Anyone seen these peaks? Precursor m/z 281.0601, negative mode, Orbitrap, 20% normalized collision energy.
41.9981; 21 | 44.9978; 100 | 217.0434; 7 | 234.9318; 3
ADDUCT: [M+HCOO]-
NEUTRAL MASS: 236.0619
CANDIDATE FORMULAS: C11H12N2O2S (-0.2 ppm), C9H6F2N6 (-1.3 ppm), C9H14FO4P (+2.2 ppm), C8H10F2N2O4 (+4.4 ppm); 9 CHNOPSFCl formulas within 5 ppm
FORMULA: C11H12N2O2S
FRAGMENTS: 217.0434 C11H9N2OS-; 44.9978 CHO2-; 41.9981 CNO-
SMILES: NC(=O)N(O)C(C)c1cc2ccccc2s1
NAME: Zileuton
